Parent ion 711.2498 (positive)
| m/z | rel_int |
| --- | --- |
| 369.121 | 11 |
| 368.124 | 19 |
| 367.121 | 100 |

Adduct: [2M+Na]+
Neutral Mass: 344.1307
Formula: C17H20N4O2S
Instrument: Bruker timsTOF Pro 2
Collision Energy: 40 eV
Ccs: 249.6
